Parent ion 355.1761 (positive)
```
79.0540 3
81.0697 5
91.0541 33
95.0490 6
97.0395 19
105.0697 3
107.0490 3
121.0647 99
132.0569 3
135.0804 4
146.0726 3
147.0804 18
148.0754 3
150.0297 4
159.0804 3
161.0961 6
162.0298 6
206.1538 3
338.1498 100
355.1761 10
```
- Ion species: [M+H]+
- Formulas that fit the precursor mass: C11H26N6O5S (+0.8 ppm), C19H22N4O3 (-1.0 ppm), C12H22N10OS (-3.0 ppm); 26 CHNOPSFCl formulas within 5 ppm
- Which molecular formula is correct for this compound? C19H22N4O3
- Which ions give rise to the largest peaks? 338.1498 C19H20N3O3+, 162.0298 C7H4N3O2+, 161.0961 C11H13O+, 147.0804 C10H11O+, 121.0647 C8H9O+, 95.0490 C6H7O+, 91.0541 C7H7+, 81.0697 C6H9+
- Characteristic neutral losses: H3N (ammonia) to 338.1498
- Are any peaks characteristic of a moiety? 91.0541 = benzyl/tropylium
- Report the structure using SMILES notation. COc1cccc(CC2CCN(C(=O)c3nccnc3C(N)=O)CC2)c1
- MS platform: Orbitrap ID-X
- Energy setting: merged NCE 15/20/60
